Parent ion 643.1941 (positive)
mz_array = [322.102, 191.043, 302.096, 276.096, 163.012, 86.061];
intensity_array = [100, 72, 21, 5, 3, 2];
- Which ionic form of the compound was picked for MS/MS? [2M+H]+
- State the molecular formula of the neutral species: C12H14F3N3O4
- Suggested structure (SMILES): CCn1ncc(C(=O)N2CCOC(C(=O)O)C2)c1C(F)(F)F
- Instrument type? Bruker timsTOF Pro 2
- Which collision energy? 20/40/60 eV combined
- CCS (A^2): 228.4
